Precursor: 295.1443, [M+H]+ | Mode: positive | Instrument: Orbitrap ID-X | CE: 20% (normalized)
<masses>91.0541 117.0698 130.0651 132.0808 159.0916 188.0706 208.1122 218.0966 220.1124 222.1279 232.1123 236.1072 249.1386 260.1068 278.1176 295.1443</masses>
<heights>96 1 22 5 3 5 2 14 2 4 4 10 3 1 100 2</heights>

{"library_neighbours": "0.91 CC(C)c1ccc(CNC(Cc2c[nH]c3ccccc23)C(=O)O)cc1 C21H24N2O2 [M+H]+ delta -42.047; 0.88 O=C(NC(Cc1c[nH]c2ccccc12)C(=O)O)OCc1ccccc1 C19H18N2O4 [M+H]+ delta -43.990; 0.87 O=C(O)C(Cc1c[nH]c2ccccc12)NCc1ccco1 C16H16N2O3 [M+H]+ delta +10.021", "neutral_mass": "294.1368", "formula": "C18H18N2O2", "fragments": "278.1176 C18H16NO2+; 188.0706 C11H10NO2+; 132.0808 C9H10N+; 130.0651 C9H8N+; 91.0541 C7H7+", "diagnostic_ions": "159.0916 = tryptophan immonium; 130.0651 = indolylmethyl (quinolinium); 91.0541 = benzyl/tropylium", "rdbe": "11", "name": "L-Tryptophan benzyl ester", "smiles": "NC(Cc1c[nH]c2ccccc12)C(=O)OCc1ccccc1"}
